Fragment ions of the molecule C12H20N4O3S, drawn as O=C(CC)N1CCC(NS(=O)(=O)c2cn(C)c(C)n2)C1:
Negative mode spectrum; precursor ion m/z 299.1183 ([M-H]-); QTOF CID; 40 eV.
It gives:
intense (30-100%): 174.0343,159.0233,243.0923. moderate (5-30%): 95.0616,214.0664. faint (0-5%): 299.1190,63.9625,95.0485,86.0613,77.9659,241.0777,81.0458.
CCS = 177.1
